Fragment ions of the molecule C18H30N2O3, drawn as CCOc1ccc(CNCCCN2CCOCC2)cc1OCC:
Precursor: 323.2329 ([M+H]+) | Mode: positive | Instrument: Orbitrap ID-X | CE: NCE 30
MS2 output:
**strong [over 30%]** 151.075, 179.107
**medium [5 to 30%]** 123.044
**weak [up to 5%]** 126.128, 144.138, 154.086
